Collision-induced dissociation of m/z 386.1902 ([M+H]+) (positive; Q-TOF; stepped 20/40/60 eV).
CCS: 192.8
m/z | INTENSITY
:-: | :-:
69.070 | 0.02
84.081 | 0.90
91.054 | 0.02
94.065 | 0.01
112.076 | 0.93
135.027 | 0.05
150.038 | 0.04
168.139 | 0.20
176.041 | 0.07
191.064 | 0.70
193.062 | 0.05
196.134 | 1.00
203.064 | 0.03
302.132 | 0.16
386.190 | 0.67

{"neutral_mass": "385.1824", "formula": "C21H27N3O2S", "fragments": "196.134 C11H18NO2+, 191.064 C10H11N2S+, 168.139 C10H18NO+, 112.076 C6H10NO+, 84.081 C5H10N+", "diagnostic_ions": "84.081 = tetrahydropyridinium (piperidine type)", "smiles": "c1(-c2ccccc2)cnc(N(C)C(=O)C2CCCN(C(=O)C(C)CC)C2)s1"}
